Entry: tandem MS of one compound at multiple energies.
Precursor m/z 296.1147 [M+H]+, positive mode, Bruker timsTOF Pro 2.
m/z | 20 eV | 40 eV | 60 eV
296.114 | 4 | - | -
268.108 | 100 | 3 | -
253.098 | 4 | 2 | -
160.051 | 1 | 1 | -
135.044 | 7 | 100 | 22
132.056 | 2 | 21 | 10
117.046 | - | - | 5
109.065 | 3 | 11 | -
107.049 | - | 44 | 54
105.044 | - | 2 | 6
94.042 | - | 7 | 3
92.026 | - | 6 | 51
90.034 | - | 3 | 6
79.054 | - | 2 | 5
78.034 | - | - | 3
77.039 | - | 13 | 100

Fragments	135.044 C8H7O2+, 109.065 C7H9O+, 107.049 C7H7O+, 77.039 C6H5+
Formula	C15H13N5O2
Smiles	COc1cccc(C(=O)Nc2ccc(-c3nnn[nH]3)cc2)c1
